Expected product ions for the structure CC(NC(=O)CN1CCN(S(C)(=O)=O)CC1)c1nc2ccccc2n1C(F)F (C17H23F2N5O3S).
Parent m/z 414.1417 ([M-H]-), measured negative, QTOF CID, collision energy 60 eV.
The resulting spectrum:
78.9866  3 CH3O2S- | 93.9970  13 CH4NO2S- | 117.0454  26 C7H5N2- | 143.0614  31 C9H7N2- | 160.0877  100 C9H10N3- | 177.0690  6 | 220.0765  3
CCS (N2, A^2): 201.8
